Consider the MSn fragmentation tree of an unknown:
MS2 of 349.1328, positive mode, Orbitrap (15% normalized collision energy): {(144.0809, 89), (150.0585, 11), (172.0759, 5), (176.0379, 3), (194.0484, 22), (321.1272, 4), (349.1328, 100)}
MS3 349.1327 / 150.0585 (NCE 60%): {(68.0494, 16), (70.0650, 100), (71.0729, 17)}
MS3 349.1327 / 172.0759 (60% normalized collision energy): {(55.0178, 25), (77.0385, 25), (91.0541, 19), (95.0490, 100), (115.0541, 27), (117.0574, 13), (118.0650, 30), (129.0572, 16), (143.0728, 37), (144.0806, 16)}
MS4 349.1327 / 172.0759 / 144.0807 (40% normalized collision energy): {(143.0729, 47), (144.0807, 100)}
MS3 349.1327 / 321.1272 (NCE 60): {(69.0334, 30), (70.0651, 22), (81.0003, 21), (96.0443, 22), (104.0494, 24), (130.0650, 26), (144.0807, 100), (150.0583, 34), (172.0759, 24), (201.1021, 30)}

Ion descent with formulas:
C16H21N4O3S+, minus C11H9N3O gives C5H12NO2S+
C16H21N4O3S+, minus N2 gives C16H21N2O3S+
{"adduct": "[M+H]+", "formula": "C16H20N4O3S", "smiles": "Cc1c(CC(=O)N2CCC(S(C)(=O)=O)C2)nnn1-c1ccccc1"}
